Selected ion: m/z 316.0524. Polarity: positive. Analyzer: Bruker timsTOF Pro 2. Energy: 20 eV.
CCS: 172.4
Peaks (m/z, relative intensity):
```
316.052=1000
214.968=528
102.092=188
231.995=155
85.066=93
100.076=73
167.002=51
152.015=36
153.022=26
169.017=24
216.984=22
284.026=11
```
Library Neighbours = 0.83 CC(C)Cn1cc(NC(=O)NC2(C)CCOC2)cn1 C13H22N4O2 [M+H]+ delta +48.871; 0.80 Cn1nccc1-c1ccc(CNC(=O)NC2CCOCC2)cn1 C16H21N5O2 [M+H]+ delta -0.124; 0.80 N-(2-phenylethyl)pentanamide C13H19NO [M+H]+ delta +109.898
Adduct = [M+H]+
Neutral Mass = 315.0444
Formula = C12H14ClN3O3S
Fragments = 231.995 C7H7ClN3O2S+, 214.968 C7H4ClN2O2S+, 102.092 C5H12NO+
Smiles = C=CC(COC)NS(=O)(=O)c1c[nH]c2ncc(Cl)cc12
